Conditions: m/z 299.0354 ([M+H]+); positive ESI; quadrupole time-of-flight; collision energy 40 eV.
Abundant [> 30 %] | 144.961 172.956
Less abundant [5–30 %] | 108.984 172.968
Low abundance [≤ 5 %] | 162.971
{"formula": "C13H12Cl2N2O2", "rdbe": "8", "groups": "amide, benzene ring, aryl chloride", "smiles": "Cc1noc(C)c1N(C)C(=O)c1cc(Cl)ccc1Cl"}
